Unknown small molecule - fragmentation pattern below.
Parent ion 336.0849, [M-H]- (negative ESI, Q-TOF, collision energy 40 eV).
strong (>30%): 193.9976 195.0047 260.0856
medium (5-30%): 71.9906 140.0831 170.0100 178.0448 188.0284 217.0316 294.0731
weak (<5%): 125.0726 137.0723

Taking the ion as [M-H]-, the neutral mass is 336.0849 + 1.0073 = 337.0922 Da.
Tolerance 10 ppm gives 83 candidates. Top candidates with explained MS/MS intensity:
C15H19N3O2S2 +0.9 ppm, 100%
C10H14F3N7OS -3.2 ppm, 100%
C12H17F2N3O4S +4.1 ppm, 100%
Parsimony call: C15H19N3O2S2 (+0.9 ppm, RDBE 8) beats C10H14F3N7OS, which covers the fragments equally but needs more heteroatom kinds.
Candidate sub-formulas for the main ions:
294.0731 C13H16N3OS2-, loss of ketene (C2H2O)
195.0047 C8H7N2S2-, loss of C7H11NO2
193.9976 C8H6N2S2-, loss of C7H12NO2
178.0448 C8H8N3S-, loss of C7H10O2S
137.0723 C7H9N2O-, loss of C8H9NOS2
Portions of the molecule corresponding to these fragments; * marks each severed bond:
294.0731 *NC(C(=O)Nc1nc(-c2ccc(C)s2)cs1)C(C)C
195.0047 *Nc1nc(-c2ccc(C)s2)cs1
193.9976 *Nc1nc(-c2ccc(C)s2)cs1
Structure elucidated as CC(=O)NC(C(=O)Nc1nc(-c2ccc(C)s2)cs1)C(C)C; its formula is C15H19N3O2S2.
